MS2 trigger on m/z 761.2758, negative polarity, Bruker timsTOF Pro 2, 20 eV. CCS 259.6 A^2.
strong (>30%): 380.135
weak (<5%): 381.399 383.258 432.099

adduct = [2M-H]-
neutral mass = 381.1413
formula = C17H18F3N5O2
precursor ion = C34H35F6N10O4-
rdbe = 10
